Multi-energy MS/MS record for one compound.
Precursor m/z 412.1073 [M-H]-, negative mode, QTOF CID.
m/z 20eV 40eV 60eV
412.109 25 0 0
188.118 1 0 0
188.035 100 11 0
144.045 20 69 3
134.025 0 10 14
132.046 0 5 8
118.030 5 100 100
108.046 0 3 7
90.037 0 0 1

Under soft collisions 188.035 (C10H6NO3-) leads; under hard collisions 118.030 (C7H4NO-) leads.
Note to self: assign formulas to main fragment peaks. 188.035 C10H6NO3-; 144.045 C9H6NO-; 134.025 C7H4NO2-; 118.030 C7H4NO-. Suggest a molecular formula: C21H20ClN3O4. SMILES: O=C1Nc2ccccc2OC1CC(=O)N1CCN(C(=O)c2cccc(Cl)c2)CC1. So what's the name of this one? 2-{2-[4-(3-chlorobenzoyl)piperazin-1-yl]-2-oxoethyl}-3,4-dihydro-2H-1,4-benzoxazin-3-one.
